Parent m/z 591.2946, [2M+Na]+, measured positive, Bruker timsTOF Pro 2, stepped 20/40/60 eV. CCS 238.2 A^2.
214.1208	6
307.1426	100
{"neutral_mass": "284.1525", "formula": "C17H20N2O2", "fragments": "307.1426 C17H20N2NaO2+; 214.1208 C12H17NNaO+", "groups": "amide, benzene ring", "smiles": "O=C(c1ccc[nH]1)N(CCc1ccccc1)C1CCOC1"}
